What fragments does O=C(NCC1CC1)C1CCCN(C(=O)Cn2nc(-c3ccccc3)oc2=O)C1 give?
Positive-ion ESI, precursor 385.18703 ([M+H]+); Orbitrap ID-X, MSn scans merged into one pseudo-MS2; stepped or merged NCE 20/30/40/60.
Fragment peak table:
```
152.07055=100 = C8H10NO2+
165.13864=88 = C10H17N2+
104.04922=53 = C7H6N+
67.05410=41 = C5H7+
112.07554=41 = C6H10NO+
131.06021=34 = C8H7N2+
94.06496=34 = C6H8N+
385.18646=33 = C20H25N4O4+
```
